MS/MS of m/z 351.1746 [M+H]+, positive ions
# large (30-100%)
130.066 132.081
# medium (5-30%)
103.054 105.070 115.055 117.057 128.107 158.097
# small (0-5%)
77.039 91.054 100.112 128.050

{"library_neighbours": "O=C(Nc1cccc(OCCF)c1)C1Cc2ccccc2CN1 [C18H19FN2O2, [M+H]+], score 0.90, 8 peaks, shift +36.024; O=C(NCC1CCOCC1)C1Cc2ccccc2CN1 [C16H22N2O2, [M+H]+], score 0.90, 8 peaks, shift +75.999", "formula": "C18H26N2O3S", "diagnostic_ions": "77.039 = phenyl", "groups": "amide, sulfonamide, benzene ring, piperidine", "smiles": "CCS(=O)(=O)N1Cc2ccccc2CC1C(=O)N1CCCC(C)C1", "name": "2-(ethanesulfonyl)-3-(3-methylpiperidine-1-carbonyl)-1,2,3,4-tetrahydroisoquinoline", "instrument": "Bruker timsTOF Pro 2", "collision_energy": "60 eV", "ccs": "178.0"}
